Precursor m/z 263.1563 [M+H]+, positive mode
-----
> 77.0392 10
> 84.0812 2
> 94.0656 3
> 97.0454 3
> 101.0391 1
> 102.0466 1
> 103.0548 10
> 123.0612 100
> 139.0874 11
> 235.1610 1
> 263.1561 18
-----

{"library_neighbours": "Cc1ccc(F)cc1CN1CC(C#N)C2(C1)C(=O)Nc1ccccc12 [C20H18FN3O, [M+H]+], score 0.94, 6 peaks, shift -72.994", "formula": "C15H19FN2O", "smiles": "Cc1cc(CN2CCCC23CCNC3=O)ccc1F", "instrument": "Bruker timsTOF Pro 2", "collision_energy": "20/40/60 eV combined", "ccs": "160.7"}
